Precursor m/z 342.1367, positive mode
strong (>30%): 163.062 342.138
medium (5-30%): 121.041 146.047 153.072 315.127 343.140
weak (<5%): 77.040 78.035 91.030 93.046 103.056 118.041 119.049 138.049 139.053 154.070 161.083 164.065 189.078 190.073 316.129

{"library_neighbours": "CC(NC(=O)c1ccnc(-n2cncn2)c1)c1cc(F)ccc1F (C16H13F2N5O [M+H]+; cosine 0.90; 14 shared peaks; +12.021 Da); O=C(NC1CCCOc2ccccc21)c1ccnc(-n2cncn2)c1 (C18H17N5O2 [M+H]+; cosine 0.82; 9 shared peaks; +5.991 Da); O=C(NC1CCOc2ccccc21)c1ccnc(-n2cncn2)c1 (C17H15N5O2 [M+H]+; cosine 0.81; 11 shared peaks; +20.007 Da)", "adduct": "[M+H]+", "formula": "C17H16FN5O2", "smiles": "COc1cccc(F)c1C(C)NC(=O)c1ccnc(-n2cncn2)c1", "name": "N-[1-(2-fluoro-6-methoxyphenyl)ethyl]-2-(1H-1,2,4-triazol-1-yl)pyridine-4-carboxamide", "instrument": "Bruker timsTOF Pro 2", "collision_energy": "stepped 20/40/60 eV", "ccs": "192.7"}
